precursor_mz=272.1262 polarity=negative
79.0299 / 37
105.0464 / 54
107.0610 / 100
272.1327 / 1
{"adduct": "[M-H]-", "formula": "C12H15N7O", "groups": "amide, pyrrolidine, pyrazole", "smiles": "O=C(c1cc2n(n1)CCC2)N1CCCC1c1nnn[nH]1", "instrument": "Bruker timsTOF Pro 2", "collision_energy": "40 eV", "ccs": "161.7"}
